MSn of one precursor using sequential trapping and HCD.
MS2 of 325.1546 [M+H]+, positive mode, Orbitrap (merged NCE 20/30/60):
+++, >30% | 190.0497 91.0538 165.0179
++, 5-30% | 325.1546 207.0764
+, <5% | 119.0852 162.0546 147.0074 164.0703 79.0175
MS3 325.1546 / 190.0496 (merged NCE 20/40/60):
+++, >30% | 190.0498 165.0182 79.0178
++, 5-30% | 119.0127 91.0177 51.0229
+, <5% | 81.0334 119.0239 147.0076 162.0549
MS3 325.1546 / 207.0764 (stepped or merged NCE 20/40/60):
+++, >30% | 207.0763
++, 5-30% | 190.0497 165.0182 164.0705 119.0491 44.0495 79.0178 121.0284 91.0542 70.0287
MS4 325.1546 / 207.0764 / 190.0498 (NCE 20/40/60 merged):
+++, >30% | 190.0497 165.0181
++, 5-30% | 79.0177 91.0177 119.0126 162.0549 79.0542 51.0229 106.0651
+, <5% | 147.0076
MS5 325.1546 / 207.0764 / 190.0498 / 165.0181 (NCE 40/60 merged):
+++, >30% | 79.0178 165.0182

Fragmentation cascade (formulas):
C19H21N2O3+, minus C9H13N gives C10H8NO3+
C19H21N2O3+, minus C9H10 gives C10H11N2O3+, minus H3N gives C10H8NO3+
1. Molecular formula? C19H20N2O3
2. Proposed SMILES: CC(CNC(=O)c1ccc2c(c1)C(=O)NCCO2)c1ccccc1
3. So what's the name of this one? 5-oxo-N-(2-phenylpropyl)-2,3,4,5-tetrahydro-1,4-benzoxazepine-7-carboxamide
